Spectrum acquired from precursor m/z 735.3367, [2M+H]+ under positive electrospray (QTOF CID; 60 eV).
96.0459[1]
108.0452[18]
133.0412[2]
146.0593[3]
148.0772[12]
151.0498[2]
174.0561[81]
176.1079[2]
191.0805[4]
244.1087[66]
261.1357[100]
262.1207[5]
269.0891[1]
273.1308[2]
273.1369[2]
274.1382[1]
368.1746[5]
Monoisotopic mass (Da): 367.1644
Best-fit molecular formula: C19H21N5O3
What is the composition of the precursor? C38H43N10O6+
Write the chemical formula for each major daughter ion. 261.1357 C13H17N4O2+, 244.1087 C13H14N3O2+, 108.0452 C6H6NO+
functional_groups: amide; benzene ring; pyridine
Any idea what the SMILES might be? Cc1c(C(=O)NCc2ccc(O)nc2)nnn1-c1ccc(OC(C)C)cc1
